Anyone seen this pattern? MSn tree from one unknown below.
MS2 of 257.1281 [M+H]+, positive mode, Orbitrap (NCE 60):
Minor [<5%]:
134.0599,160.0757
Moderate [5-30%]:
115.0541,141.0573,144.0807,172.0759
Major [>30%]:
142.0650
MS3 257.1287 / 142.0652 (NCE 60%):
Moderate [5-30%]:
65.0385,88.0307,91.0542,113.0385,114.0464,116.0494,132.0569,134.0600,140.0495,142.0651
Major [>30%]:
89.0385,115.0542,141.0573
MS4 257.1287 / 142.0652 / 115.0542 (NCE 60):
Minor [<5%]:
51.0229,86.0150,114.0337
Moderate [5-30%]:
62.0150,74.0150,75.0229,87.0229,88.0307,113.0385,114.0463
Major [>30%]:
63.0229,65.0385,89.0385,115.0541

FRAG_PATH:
C15H17N2O2+, minus C5H9NO2 gives C10H8N+, minus CHN gives C9H7+
Question: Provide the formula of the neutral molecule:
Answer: C15H16N2O2
Question: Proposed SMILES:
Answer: COc1ccc2cccnc2c1CNC(=O)C1CC1
